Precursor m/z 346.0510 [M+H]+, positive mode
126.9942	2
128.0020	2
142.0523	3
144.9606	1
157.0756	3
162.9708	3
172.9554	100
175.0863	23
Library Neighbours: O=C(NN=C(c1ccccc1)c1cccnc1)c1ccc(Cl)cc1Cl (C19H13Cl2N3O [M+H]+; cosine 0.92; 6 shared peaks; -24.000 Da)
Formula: C17H13Cl2N3O
Fragments: 172.9554 C7H3Cl2O+, 157.0756 C10H9N2+
Smiles: Cc1cc(C)c2ccc(NC(=O)c3ccc(Cl)cc3Cl)nc2n1
Instrument: Orbitrap ID-X
Collision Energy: NCE 60
